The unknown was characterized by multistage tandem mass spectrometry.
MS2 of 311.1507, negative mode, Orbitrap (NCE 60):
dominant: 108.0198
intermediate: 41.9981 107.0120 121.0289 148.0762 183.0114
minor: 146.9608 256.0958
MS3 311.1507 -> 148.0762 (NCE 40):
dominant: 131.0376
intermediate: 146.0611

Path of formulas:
C17H19N4O2- -(C8H9N3O)-> C9H10NO-
{"adduct": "[M-H]-", "formula": "C17H20N4O2", "smiles": "CN(C)C(=O)c1ccc(C(=O)Nc2cnn(CC3CC3)c2)cc1"}
